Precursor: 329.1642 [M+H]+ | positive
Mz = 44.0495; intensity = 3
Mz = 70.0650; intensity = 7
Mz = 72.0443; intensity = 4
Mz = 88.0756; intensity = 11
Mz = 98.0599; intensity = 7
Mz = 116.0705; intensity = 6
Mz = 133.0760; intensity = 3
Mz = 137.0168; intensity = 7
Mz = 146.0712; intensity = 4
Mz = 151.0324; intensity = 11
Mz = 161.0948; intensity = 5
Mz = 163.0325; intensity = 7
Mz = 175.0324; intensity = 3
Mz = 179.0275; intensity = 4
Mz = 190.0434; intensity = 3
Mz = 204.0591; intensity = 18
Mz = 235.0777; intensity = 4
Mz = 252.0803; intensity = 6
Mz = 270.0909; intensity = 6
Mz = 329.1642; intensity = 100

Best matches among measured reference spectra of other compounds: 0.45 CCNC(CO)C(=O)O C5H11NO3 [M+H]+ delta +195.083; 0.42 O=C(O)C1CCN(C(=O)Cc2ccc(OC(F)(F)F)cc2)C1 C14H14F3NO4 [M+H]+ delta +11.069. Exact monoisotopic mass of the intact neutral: 328.1569. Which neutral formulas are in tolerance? C14H24N4O3S (0.0 ppm), C12H26F2N4S2 (+0.7 ppm), C12H18F2N8O (-0.7 ppm), C15H17FN8 (+2.8 ppm); 19 CHNOPSFCl formulas within 5 ppm. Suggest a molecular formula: C14H24N4O3S. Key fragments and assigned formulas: 204.0591 C10H10N3S+, 151.0324 C7H7N2S+, 88.0756 C4H10NO+. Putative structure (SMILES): CC(C)NS(=O)(=O)c1cnccc1N1CCN(CCO)CC1. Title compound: 4-[4-(2-hydroxyethyl)-1-piperazinyl]-N-isopropyl-3-pyridinesulfonamide. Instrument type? Orbitrap ID-X, MSn scans merged into one pseudo-MS2. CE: merged NCE 20/40/45/60.
